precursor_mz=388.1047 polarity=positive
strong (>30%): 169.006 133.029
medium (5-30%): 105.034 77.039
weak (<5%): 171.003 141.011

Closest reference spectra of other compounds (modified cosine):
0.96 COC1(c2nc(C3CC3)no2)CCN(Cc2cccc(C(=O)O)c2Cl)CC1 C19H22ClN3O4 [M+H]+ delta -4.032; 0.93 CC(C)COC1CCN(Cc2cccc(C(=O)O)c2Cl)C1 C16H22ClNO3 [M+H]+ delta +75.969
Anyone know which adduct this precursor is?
[M+H]+
Formula:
C17H17ClF3N3O2
Annotate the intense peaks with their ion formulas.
169.006 C8H6ClO2+; 133.029 C8H5O2+
Compound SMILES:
O=C(O)c1cccc(CN2CCC(n3ccc(C(F)(F)F)n3)CC2)c1Cl
Compound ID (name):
2-chloro-3-({4-[3-(trifluoromethyl)-1H-pyrazol-1-yl]piperidin-1-yl}methyl)benzoic acid
MS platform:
Bruker timsTOF Pro 2
CE:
60 eV
Collision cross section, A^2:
179.1
